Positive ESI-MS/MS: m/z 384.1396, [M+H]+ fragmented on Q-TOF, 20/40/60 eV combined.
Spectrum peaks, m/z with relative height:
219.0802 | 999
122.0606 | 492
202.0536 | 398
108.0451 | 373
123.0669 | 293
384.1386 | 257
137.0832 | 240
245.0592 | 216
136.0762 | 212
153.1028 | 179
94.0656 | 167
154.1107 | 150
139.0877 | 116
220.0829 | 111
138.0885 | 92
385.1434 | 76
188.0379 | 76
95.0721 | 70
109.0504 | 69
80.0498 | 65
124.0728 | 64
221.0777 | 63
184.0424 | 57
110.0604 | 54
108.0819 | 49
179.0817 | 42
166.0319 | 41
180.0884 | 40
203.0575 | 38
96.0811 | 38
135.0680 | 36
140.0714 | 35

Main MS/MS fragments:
245.0592 C9H13N2O4S+; 202.0536 C8H12NO3S+; 188.0379 C7H10NO3S+; 154.1107 C8H14N2O+; 137.0832 C8H11NO+; 136.0762 C8H10NO+; 94.0656 C6H8N+; 80.0498 C5H6N+
Top-ranked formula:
C17H22FN3O4S
Output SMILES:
CNC(=O)C1CCS(=O)(=O)C12CN(C(=O)NCCc1cccc(F)c1)C2
